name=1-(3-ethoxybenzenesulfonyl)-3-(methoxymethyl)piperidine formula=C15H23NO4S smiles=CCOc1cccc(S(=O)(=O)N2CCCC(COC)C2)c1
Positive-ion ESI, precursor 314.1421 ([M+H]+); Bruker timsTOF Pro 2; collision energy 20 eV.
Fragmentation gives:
96.081/5 (C6H10N+)
114.092/4 (C6H12NO+)
121.066/12 (C8H9O+)
128.107/2 (C7H14NO+)
185.028/15 (C8H9O3S+)
214.054/9 (C9H12NO3S+)
228.070/49 (C10H14NO3S+)
282.117/100 (C14H20NO3S+)
314.143/57 (C15H24NO4S+)
Ion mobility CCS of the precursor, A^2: 169.6
